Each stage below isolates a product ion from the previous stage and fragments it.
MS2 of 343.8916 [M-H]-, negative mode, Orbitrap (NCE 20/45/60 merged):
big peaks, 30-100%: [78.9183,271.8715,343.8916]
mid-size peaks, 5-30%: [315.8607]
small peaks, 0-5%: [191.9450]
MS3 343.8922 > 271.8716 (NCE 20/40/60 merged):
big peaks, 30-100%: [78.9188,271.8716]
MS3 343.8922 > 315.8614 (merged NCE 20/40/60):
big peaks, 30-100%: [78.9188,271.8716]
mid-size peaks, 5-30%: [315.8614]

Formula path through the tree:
C11H8Br2NO2- -(C3H4O2)-> C8H4Br2N-
C11H8Br2NO2- -(C2H4)-> C9H4Br2NO2-
Formula	C11H9Br2NO2
Smiles	CCOC(=O)c1cc2c(Br)cc(Br)cc2[nH]1
Name	ethyl 4,6-dibromo-1H-indole-2-carboxylate
